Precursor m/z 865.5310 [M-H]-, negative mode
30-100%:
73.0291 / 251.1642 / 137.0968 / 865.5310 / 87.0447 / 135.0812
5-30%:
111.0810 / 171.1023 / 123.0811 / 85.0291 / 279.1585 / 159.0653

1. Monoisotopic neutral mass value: 866.5392
2. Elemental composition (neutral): C47H78O14
3. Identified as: Dianemycin
4. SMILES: COC1CCC(OC2CC(C3(C)CCC4(CC(O)C(C)C(C(C)C=C(C)C(=O)C(C)CC(C)C(=O)O)O4)O3)OC3(OC(C4OC(O)(CO)C(C)CC4C)CC3C)C2C)OC1C
5. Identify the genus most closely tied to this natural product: Streptomyces
6. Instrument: Orbitrap ID-X
7. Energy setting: NCE 20/45/60 merged
